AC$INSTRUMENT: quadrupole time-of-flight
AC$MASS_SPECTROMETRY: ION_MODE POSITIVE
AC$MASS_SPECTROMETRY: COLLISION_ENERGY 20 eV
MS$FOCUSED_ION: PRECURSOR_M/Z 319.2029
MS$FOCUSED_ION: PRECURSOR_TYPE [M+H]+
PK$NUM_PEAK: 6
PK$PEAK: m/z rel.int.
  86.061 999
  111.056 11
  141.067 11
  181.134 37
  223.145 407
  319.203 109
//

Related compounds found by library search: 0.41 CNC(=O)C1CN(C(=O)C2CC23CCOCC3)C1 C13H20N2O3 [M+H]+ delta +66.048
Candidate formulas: C11H26N8OS (+1.9 ppm), C18H26N2O3 (+4.0 ppm), C8H24F2N8O3 (+5.3 ppm), C13H24F2N6O (-7.4 ppm), C15H27F5O (-8.1 ppm); 19 CHNOPSFCl formulas within 10 ppm
Molecular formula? C18H26N2O3
What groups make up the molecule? urea, morpholine, furan
Give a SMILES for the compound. CCc1ccc(C2COCCN2C(=O)NCCC2=CCCC2)o1
